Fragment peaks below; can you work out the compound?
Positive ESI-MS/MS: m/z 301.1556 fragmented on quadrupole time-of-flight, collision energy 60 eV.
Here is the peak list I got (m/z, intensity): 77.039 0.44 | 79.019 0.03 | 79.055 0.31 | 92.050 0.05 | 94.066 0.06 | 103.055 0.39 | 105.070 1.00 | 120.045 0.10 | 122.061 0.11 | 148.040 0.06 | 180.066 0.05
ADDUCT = [M+H]+
NEUTRAL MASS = 300.1474
PRECURSOR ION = C17H21N2O3+
FRAGMENTS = 105.070 C8H9+; 103.055 C8H7+; 77.039 C6H5+
DIAGNOSTIC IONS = 77.039 = phenyl
FORMULA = C17H20N2O3
RDBE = 9
GROUPS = ester; amide; methoxy; benzene ring
SMILES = COC(=O)c1c(C)[nH]c(C(=O)NC(C)c2ccccc2)c1C
